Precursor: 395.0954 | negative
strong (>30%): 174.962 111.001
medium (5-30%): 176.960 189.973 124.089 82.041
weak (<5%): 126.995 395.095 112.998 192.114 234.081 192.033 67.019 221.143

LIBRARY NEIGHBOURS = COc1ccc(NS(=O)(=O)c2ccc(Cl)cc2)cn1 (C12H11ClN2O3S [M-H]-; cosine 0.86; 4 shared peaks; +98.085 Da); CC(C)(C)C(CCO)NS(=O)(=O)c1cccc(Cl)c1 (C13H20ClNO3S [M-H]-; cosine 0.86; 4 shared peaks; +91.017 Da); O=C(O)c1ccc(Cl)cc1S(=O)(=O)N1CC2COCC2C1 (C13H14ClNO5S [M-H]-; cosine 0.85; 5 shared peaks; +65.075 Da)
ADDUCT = [M-H]-
CANDIDATE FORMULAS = C17H21ClN4O3S (+1.0 ppm), C13H26ClFO8S (+1.5 ppm), C10H18ClFN10O2S (+4.9 ppm), C15H26Cl2F3O2P (+6.9 ppm), C12H26Cl2N2O8 (-10.0 ppm); 199 CHNOPSFCl formulas within 10 ppm
FORMULA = C17H21ClN4O3S
SMILES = CC(C)n1nccc1NC(=O)C1CCCN1S(=O)(=O)c1ccc(Cl)cc1
INSTRUMENT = Bruker timsTOF Pro 2
COLLISION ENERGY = 40 eV
CCS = 184.5
